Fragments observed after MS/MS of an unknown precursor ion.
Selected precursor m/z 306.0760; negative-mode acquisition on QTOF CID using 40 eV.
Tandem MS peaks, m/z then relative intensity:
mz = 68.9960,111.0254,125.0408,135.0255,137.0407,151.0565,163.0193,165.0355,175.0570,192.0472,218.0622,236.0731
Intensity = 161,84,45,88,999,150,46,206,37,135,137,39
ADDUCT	[M-H]-
FORMULA	C13H13F4NO3
SMILES	CC(O)(CNC(=O)C1Cc2cc(F)ccc2O1)C(F)(F)F
